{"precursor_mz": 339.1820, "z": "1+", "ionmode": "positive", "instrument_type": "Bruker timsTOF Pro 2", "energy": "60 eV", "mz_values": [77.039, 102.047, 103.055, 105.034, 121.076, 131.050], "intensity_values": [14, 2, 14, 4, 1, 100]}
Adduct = [M+H]+
Precursor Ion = C19H23N4O2+
Fragments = 131.050 C9H7O+; 103.055 C8H7+; 77.039 C6H5+
Formula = C19H22N4O2
Smiles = CN1C(=O)CC(CNCc2cc3ccccc3o2)C1c1cnn(C)c1
